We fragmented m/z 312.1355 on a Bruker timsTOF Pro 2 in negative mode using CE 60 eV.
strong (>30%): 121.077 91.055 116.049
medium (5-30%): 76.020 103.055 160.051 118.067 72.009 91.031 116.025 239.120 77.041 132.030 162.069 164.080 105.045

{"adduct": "[M-H]-", "formula": "C17H19N3O3", "smiles": "CN(C)c1ccc(C(=O)NC(Cc2ccccc2)C(=O)O)cn1"}
